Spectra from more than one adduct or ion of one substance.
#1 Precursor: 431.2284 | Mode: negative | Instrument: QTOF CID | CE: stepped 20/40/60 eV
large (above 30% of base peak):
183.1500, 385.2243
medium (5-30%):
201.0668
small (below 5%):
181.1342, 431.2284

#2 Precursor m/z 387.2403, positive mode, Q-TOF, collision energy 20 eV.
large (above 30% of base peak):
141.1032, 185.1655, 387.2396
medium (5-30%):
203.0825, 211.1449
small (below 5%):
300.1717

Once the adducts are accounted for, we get 386.2302 from 431.2284 as [M+HCOO]-, 386.2330 from 387.2403 as [M+H]+.
Formula	C21H30N4O3
Fragments	from the [M+HCOO]- precursor, 385.2243 C21H29N4O3-, 201.0668 C11H9N2O2-, 183.1500 C10H19N2O-
Smiles	CC(C)C(=O)NCC1CCCN(C(=O)NC2CCN(c3ccccc3)C2=O)C1
Name	3-[(2-methylpropanamido)methyl]-N-(2-oxo-1-phenylpyrrolidin-3-yl)piperidine-1-carboxamide
